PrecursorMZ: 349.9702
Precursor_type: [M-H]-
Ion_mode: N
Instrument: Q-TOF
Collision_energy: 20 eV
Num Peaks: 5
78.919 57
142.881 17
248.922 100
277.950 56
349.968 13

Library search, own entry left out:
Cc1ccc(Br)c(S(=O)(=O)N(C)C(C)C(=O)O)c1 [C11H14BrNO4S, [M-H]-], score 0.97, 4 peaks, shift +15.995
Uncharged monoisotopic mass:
350.9776
Which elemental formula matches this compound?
C11H14BrNO5S
Tentative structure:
COc1ccc(S(=O)(=O)N(C)C(C)C(=O)O)c(Br)c1
